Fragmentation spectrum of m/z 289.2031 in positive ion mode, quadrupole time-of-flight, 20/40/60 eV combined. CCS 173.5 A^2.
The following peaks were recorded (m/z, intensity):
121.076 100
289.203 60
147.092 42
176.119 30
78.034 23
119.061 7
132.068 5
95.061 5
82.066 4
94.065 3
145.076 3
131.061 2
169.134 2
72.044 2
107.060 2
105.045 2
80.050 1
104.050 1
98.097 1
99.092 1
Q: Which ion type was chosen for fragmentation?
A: [M+H]+
Q: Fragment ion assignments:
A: 176.119 C10H14N3+; 147.092 C9H11N2+; 132.068 C8H8N2+; 121.076 C7H9N2+; 119.061 C7H7N2+; 95.061 C5H7N2+; 82.066 C5H8N+; 78.034 C5H4N+
Q: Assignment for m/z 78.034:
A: C5H4N+
Q: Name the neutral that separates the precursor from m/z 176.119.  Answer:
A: C6H11NO
Q: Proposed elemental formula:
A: C16H24N4O
Q: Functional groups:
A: amide, tertiary amine, aniline nitrogen, pyridine, piperazine
Q: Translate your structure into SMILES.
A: O=C(CN1CCN(c2ccccn2)CC1)NC1CCCC1
Q: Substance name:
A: N-cyclopentyl-2-[4-(pyridin-2-yl)piperazin-1-yl]acetamide
